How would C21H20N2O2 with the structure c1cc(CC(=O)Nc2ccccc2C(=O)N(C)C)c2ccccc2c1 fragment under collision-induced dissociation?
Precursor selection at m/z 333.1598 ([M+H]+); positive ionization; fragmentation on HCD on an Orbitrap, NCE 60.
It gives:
ProductMz	Height	Ion
46.0649	29	C2H8N+
120.0439	8	C7H6NO+
141.0694	100	C11H9+
270.0913	4	C19H12NO+
